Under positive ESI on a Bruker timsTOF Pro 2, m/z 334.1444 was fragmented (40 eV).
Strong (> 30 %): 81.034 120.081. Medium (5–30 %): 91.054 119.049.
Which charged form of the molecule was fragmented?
[M+H]+
Formula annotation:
C21H19NO3
Please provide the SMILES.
Cc1ccc(N(Cc2ccco2)C(=O)C2Cc3ccccc3O2)cc1
Name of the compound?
N-[(furan-2-yl)methyl]-N-(4-methylphenyl)-2,3-dihydro-1-benzofuran-2-carboxamide
